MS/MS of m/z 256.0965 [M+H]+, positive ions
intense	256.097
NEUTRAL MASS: 255.0895
CANDIDATE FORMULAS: C15H13NO3 (-1.3 ppm), C7H17N3O5S (+1.3 ppm), C8H10FN7O2 (+4.8 ppm); 13 CHNOPSFCl formulas within 5 ppm
FORMULA: C15H13NO3
INSTRUMENT: Orbitrap ID-X
COLLISION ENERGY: NCE 15
